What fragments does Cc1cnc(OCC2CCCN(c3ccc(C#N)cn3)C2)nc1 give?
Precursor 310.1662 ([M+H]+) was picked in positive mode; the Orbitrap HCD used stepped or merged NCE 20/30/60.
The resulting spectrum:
85.0506 35
91.0538 124
109.0507 54
132.0552 52 C7H6N3+
146.0708 568 C8H8N3+
200.1181 999 C12H14N3+
266.1399 26 C15H16N5+
310.1660 820 C17H20N5O+
